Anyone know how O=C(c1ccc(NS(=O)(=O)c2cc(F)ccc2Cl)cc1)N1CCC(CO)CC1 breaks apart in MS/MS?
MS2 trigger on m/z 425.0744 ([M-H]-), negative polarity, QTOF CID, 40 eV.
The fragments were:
mz, norm. int., assignment
144.985, 37, 
183.050, 70, 
203.118, 23, C12H15N2O-
232.122, 77, C13H16N2O2-
233.130, 342, C13H17N2O2-
325.137, 234, 
361.113, 736, 
389.099, 74, C19H18FN2O4S-
425.075, 999, C19H19ClFN2O4S-
CCS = 201.9
